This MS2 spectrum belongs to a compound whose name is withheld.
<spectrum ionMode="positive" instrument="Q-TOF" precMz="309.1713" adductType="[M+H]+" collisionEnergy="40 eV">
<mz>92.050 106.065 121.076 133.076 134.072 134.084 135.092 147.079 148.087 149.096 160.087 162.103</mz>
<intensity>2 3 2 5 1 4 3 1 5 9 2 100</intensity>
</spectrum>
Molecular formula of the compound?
C18H20N4O
Which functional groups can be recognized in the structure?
amide; tertiary amine; benzene ring; pyrimidine
Inferred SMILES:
Cc1ncc2c(n1)CN(CC(=O)N1CCc3ccccc31)CC2
